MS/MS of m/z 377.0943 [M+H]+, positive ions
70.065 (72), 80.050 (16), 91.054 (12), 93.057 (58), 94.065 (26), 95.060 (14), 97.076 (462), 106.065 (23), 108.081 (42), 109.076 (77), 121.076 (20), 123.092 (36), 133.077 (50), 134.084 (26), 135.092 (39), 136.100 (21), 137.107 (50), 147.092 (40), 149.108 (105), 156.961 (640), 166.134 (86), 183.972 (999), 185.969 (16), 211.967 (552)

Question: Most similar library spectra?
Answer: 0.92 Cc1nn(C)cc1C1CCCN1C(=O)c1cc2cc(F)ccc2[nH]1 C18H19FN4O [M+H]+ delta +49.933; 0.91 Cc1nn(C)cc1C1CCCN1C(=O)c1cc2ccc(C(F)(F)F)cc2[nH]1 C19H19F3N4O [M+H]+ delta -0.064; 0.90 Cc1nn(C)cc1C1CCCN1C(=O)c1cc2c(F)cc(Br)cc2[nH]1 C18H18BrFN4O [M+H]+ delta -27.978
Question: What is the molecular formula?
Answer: C18H18Cl2N4O
Question: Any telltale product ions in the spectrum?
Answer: 70.065 = pyrrolinium (proline/pyrrolidine immonium)
Question: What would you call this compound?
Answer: 3,5-dichloro-2-[2-(1,3-dimethyl-1H-pyrazol-4-yl)pyrrolidine-1-carbonyl]-1H-indole
Question: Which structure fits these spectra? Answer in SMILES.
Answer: Cc1nn(C)cc1C1CCCN1C(=O)c1[nH]c2ccc(Cl)cc2c1Cl
Question: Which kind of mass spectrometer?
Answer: Bruker timsTOF Pro 2
Question: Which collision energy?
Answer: 60 eV
Question: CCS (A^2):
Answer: 193.8
